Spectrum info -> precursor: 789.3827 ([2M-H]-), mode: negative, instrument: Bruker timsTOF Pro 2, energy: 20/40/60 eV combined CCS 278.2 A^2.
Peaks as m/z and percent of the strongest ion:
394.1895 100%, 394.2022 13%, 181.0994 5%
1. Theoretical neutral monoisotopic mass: 395.1957
2. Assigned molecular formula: C21H25N5O3
3. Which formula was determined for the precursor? C42H49N10O6-
4. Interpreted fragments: 394.1895 C21H24N5O3-; 181.0994 C9H13N2O2-
5. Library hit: N-(3,5-dimethyl-1-phenyl-1H-pyrazol-4-yl)-2-{2,4-dioxo-1,3-diazaspiro[4.5]decan-3-yl}acetamide
6. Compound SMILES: Cc1nn(-c2ccccc2)c(C)c1NC(=O)CN1C(=O)NC2(CCCCC2)C1=O
